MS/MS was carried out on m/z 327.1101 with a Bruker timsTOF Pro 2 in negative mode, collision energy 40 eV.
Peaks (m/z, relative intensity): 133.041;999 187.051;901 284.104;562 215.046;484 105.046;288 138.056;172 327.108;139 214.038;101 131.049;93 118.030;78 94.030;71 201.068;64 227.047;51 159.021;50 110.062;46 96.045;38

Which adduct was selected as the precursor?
[M-H]-
What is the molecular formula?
C16H16N4O4
2D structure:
O=C(Nc1ccc(-c2noc(=O)[nH]2)cc1)C1CC(=O)N(C2CC2)C1
